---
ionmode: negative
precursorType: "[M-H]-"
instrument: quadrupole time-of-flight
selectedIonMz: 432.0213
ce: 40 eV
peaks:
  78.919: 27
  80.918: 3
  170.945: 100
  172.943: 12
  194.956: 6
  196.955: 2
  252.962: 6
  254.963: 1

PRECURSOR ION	C18H15BrN3O5-
FRAGMENTS	170.945 C6H4BrO-; 78.919 Br-
FORMULA	C18H16BrN3O5
RDBE	12
SMILES	COc1ccc(-c2nonc2NC(=O)COc2ccc(Br)cc2)cc1OC
